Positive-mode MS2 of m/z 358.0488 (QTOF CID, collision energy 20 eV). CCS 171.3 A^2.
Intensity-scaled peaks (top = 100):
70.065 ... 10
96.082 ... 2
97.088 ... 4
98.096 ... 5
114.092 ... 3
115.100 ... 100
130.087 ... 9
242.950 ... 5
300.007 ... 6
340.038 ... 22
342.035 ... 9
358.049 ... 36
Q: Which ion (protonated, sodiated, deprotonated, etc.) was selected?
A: [M+H]+
Q: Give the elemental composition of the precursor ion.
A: C13H16ClF3NO3S+
Q: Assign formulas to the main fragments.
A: 340.038 C13H14ClF3NO2S+; 300.007 C10H10ClF3NO2S+; 242.950 C7H3ClF3O2S+; 115.100 C6H13NO+; 114.092 C6H12NO+; 98.096 C6H12N+; 97.088 C6H11N+; 70.065 C4H8N+
Q: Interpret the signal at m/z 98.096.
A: C6H12N+
Q: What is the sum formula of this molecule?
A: C13H15ClF3NO3S
Q: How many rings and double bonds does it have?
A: 5
Q: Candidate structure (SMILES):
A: CC1CN(S(=O)(=O)c2ccc(Cl)c(C(F)(F)F)c2)CC(C)O1
